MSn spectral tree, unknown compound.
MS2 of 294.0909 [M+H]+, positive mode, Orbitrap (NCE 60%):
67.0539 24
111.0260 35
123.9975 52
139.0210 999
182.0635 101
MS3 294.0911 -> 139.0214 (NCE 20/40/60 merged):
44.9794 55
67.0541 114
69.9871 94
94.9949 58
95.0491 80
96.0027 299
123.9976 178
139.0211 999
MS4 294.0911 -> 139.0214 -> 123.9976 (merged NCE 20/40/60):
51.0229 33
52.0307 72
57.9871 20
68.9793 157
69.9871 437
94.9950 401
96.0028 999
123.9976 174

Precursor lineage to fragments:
C13H16N3O3S+ -(C6H9N3O2)-> C7H7OS+ -(CH3)-> C6H4OS+
{"formula": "C13H15N3O3S", "smiles": "c1(C(=O)NCCn2cnc(C(=O)O)c2)ccc(CC)s1", "name": "1-{2-[(5-ethylthiophen-2-yl)formamido]ethyl}-1H-imidazole-4-carboxylic acid"}
